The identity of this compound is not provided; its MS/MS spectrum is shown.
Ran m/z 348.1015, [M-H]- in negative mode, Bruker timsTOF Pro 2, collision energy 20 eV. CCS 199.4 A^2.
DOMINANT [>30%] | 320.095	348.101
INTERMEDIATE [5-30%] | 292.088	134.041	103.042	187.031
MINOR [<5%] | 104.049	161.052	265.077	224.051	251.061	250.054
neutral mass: 349.1087
precursor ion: C17H11FN7O-
fragments: 187.031 C10H4FN2O-; 161.052 C9H6FN2-; 104.049 C7H6N-
formula: C17H12FN7O
rdbe: 15
groups: amide; benzene ring; pyrazole; aryl fluoride
smiles: O=C(Nc1ccc(-c2nnn[nH]2)cc1)c1cc(F)ccc1-n1cccn1
name: 5-fluoro-2-(1H-pyrazol-1-yl)-N-[4-(1H-1,2,3,4-tetrazol-5-yl)phenyl]benzamide
